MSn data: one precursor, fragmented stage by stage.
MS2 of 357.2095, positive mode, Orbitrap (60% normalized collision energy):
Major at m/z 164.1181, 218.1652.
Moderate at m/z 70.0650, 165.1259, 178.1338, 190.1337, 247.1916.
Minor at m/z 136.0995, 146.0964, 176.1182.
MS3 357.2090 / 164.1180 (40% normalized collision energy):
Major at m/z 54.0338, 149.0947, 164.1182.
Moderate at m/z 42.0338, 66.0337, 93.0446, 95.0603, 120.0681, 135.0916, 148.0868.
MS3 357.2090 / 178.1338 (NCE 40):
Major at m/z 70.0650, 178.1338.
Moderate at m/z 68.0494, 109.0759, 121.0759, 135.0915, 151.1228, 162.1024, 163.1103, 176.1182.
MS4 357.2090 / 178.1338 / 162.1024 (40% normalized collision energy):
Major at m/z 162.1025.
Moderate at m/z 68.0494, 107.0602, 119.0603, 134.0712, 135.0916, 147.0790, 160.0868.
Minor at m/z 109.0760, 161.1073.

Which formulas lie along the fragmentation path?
C17H27F2N4O2+, minus C8H13F2NO2 gives C9H14N3+
C17H27F2N4O2+, minus C7H11F2NO2 gives C10H16N3+, minus CH4 gives C9H12N3+
1. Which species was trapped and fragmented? [M+H]+
2. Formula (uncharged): C17H26F2N4O2
3. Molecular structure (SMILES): CC(C)c1nc(C)cc(N2CCC(N(C)C(=O)COC(F)F)CC2)n1
